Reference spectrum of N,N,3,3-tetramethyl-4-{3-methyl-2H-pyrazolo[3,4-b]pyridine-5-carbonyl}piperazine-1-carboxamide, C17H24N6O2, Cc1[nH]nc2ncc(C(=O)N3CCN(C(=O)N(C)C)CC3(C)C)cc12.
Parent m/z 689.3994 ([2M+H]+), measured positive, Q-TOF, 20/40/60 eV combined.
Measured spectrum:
98.097=4; 160.051=39; 203.093=4; 256.156=18; 345.203=100
Ion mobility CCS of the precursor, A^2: 273.1
